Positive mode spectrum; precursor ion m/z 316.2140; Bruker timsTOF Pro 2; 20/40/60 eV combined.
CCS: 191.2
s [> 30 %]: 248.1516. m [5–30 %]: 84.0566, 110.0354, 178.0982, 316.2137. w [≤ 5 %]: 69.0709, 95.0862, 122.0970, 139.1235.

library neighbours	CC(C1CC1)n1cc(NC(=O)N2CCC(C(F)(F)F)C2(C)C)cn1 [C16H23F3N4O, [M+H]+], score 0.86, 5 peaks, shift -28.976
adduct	[M+H]+
neutral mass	315.2059
candidate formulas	C17H25N5O (+2.6 ppm), C17H33NS2 (+4.1 ppm), C11H27F2N5O3 (-4.7 ppm), C12H25F4N5 (+6.7 ppm); 10 CHNOPSFCl formulas within 10 ppm
formula	C17H25N5O
groups	nitrile; urea; pyrazole
smiles	CC(C1CC1)n1cc(NC(=O)NCC2CCC(C#N)CC2)cn1
name	1-[(4-cyanocyclohexyl)methyl]-3-[1-(1-cyclopropylethyl)-1H-pyrazol-4-yl]urea
